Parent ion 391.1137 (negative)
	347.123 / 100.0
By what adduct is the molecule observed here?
[M-H]-
Which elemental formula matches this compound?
C19H21FN2O4S
Annotated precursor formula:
C19H20FN2O4S-
What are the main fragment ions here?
347.123 C18H20FN2O2S-
SMILES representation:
O=C(O)c1ccc(S(=O)(=O)NC2CCN(Cc3ccccc3)CC2)cc1F
Which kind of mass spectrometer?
Bruker timsTOF Pro 2
Which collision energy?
20 eV
Collision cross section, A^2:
214.7
